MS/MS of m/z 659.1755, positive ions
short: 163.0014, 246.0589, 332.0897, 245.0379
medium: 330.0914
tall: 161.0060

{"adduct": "[2M+H]+", "formula": "C16H15N3O3S", "fragments": "246.0589 C13H12NO2S+; 161.0060 C9H5OS+", "name": "4-(1-benzothiophene-3-carbonyl)-3-(5-methyl-1,3,4-oxadiazol-2-yl)morpholine", "smiles": "Cc1nnc(C2COCCN2C(=O)c2csc3ccccc23)o1", "instrument": "Bruker timsTOF Pro 2", "collision_energy": "40 eV", "ccs": "240.6"}
